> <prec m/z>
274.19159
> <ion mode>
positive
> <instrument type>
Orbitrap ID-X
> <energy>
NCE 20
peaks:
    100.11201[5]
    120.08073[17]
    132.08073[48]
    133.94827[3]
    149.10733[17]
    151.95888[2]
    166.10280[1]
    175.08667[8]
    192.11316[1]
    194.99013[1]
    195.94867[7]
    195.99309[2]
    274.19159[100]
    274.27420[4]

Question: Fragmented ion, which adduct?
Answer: [M+H]+
Question: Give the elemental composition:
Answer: C16H23N3O
Question: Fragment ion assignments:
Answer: 175.08667 C10H11N2O+; 149.10733 C9H13N2+; 132.08073 C9H10N+; 120.08073 C8H10N+; 100.11201 C6H14N+
Question: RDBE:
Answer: 7
Question: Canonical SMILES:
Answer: O=C(NCc1ccc2c(c1)CNC2)NC1CCCCC1
